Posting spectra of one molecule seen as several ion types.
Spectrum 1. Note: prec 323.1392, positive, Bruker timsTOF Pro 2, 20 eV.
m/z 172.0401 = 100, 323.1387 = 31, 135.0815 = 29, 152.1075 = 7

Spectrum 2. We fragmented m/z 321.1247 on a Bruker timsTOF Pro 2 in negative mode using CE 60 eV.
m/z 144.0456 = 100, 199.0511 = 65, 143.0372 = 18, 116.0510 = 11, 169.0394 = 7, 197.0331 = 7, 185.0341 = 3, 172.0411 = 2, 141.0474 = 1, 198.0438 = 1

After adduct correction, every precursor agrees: 322.1319 from 323.1392 as [M+H]+, 322.1320 from 321.1247 as [M-H]-.
{"formula": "C19H18N2O3", "fragments": "from the [M-H]- precursor, 199.0511 C11H7N2O2-, 169.0394 C10H5N2O-, 144.0456 C9H6NO-, 143.0372 C9H5NO-, 116.0510 C8H6N-", "smiles": "COc1ccc(CCNC(=O)c2c[nH]c(=O)c3ccccc23)cc1"}
